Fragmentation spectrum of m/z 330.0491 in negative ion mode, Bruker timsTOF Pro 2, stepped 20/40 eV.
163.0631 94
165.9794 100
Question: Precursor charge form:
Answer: [M-H]-
Question: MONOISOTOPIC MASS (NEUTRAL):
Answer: 331.0562
Question: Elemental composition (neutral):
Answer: C14H13N5OS2
Question: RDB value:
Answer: 11
Question: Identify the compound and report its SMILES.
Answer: O=C(NCCNc1ncccn1)c1cnc(-c2cccs2)s1
